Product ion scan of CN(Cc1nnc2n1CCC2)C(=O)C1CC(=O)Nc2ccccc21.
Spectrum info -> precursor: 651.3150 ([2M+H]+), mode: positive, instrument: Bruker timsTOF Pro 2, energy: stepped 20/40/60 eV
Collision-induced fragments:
Ion at 110.071, int. 12
Ion at 124.088, int. 2
Ion at 153.114, int. 40
Ion at 204.089, int. 3
Ion at 326.162, int. 100
Ion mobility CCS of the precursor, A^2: 245.1
